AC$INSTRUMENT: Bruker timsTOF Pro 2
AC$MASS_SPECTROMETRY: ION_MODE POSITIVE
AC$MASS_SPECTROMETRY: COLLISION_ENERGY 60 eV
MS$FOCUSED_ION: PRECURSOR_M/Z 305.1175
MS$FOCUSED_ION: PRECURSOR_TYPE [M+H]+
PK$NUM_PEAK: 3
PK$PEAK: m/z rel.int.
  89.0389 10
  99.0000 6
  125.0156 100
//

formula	C15H17ClN4O
smiles	O=C(c1cnn(Cc2ccccc2Cl)c1)N1CCNCC1
